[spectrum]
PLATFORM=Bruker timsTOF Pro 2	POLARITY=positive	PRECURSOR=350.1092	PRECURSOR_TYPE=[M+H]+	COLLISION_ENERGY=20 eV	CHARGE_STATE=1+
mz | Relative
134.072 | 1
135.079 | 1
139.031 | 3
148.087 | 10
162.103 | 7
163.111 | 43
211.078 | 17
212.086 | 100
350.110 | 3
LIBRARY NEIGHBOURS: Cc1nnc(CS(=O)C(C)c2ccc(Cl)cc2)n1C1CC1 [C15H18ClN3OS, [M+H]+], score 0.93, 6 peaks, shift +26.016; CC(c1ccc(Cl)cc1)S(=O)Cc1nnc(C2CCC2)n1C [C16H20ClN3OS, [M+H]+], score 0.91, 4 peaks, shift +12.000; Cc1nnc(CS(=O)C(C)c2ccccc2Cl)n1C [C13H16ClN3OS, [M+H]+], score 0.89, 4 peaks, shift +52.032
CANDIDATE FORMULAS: C17H20ClN3OS (+1.0 ppm), C18H21ClNO2P (+6.0 ppm), C16H17FN3O3P (+7.9 ppm), C12H12FN9O3 (-8.0 ppm); 86 CHNOPSFCl formulas within 10 ppm
FORMULA: C17H20ClN3OS
SMILES: CC(c1ccc(Cl)cc1)S(=O)Cc1nnc(C2CC2)n1C1CC1
NAME: 3-{[1-(4-chlorophenyl)ethanesulfinyl]methyl}-4,5-dicyclopropyl-4H-1,2,4-triazole
